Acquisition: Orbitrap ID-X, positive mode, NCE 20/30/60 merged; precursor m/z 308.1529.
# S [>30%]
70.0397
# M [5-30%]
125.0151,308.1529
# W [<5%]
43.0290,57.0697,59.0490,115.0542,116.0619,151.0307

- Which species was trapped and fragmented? [M+H]+
- Enter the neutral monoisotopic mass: 307.1451
- Formula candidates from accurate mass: C9H21F4N5S (+0.8 ppm), C16H22ClN3O (+1.6 ppm), C15H22N3O2P (+2.1 ppm); 12 CHNOPSFCl formulas within 5 ppm
- So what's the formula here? C16H22ClN3O
- What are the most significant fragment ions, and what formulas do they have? 125.0151 C7H6Cl+, 70.0397 C2H4N3+
- Signature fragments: 125.0151 = chlorobenzyl, 57.0697 = butyl cation
- Likely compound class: Benzenoids > Benzene and substituted derivatives > Phenylbutylamines
- Structure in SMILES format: c1cc(CCC(O)(Cn2cncn2)C(C)(C)C)ccc1Cl
- Which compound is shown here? Tebuconazole
